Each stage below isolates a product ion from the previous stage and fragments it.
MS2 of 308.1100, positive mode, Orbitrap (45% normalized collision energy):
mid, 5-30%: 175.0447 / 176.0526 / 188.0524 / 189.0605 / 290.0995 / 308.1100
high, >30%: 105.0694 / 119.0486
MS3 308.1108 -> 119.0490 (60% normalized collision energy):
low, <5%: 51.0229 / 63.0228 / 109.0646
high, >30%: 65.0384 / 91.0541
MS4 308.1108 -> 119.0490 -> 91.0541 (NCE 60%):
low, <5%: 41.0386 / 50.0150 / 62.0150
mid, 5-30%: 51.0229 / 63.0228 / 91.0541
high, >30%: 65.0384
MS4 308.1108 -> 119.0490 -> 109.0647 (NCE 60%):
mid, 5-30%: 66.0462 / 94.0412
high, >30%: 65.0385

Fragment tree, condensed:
C19H18NOS+ -(C11H11NS)-> C8H7O+ -(CO)-> C7H7+
1. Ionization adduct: [M+H]+
2. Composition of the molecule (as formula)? C19H17NOS
3. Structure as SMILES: Cc1ccc(C(=O)CSc2cc(C)c3ccccc3n2)cc1
